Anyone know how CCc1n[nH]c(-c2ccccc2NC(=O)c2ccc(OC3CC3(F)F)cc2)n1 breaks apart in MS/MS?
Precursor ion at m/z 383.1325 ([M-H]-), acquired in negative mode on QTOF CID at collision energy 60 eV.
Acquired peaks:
strong (>30%): 289.1102 260.0840 213.0784 186.0917
medium (5-30%): 286.0879 261.1045 246.0796 233.0609 232.0650 198.0543 185.0776 170.0722 159.0798 158.0608 157.0769 157.0431 156.0326 142.0409 119.0491 117.0454
